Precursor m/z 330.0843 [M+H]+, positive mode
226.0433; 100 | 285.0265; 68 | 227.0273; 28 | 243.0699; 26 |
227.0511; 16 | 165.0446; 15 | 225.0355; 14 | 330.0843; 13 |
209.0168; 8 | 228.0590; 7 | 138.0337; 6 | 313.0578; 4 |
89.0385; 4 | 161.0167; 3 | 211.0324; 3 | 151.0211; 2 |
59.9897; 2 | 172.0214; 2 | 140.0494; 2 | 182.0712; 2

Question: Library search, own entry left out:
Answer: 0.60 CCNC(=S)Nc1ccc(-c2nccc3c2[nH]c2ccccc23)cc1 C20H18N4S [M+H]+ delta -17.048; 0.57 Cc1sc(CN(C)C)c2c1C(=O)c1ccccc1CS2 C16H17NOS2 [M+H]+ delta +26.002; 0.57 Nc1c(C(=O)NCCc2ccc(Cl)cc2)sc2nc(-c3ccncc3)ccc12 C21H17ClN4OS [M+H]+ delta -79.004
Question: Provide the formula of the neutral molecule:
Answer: C15H15N5S2
Question: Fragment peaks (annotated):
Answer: 313.0578 C15H13N4S2+, 285.0265 C13H9N4S2+, 243.0699 C12H11N4S+, 228.0590 C12H10N3S+, 227.0511 C12H9N3S+, 226.0433 C12H8N3S+, 225.0355 C12H7N3S+, 209.0168 C12H5N2S+
Question: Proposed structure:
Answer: CCNC(=S)NNc1ncnc2scc(-c3ccccc3)c12
Question: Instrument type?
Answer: Orbitrap ID-X, MSn scans merged into one pseudo-MS2
Question: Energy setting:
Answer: merged NCE 20/30/40/60
